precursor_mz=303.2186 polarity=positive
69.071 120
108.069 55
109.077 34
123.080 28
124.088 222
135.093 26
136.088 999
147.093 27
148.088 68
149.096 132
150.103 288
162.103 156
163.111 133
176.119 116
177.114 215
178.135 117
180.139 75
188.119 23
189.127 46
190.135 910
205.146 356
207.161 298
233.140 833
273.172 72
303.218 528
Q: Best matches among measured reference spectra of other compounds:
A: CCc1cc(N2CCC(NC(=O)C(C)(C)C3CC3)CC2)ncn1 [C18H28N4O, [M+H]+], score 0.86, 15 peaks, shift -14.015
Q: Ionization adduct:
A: [M+H]+
Q: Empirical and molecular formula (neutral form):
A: C17H26N4O
Q: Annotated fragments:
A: 233.140 C12H17N4O+, 207.161 C11H19N4+, 205.146 C11H17N4+, 190.135 C11H16N3+, 177.114 C9H13N4+, 150.103 C8H12N3+, 136.088 C7H10N3+, 124.088 C6H10N3+
Q: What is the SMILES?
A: CC(C)(C=C)C(=O)NC1CCN(c2cc(CC)ncn2)CC1
Q: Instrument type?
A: Bruker timsTOF Pro 2
Q: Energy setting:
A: 40 eV
Q: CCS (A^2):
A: 181.7
